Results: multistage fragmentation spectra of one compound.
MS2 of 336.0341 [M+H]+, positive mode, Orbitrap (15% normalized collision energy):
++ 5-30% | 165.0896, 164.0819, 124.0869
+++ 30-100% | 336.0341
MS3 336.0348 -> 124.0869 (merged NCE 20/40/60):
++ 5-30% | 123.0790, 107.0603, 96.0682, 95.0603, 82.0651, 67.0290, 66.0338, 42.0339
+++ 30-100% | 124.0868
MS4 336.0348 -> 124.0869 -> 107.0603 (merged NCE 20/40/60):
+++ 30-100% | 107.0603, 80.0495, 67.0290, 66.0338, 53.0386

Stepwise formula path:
C14H15BrN3O2+ -(C8H5BrO2)-> C6H10N3+ -(H3N)-> C6H7N2+
Which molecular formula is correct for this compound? C14H14BrN3O2
Structure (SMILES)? N(C(=O)COc1ccc(Br)cc1)c1nc(C)cc(C)n1
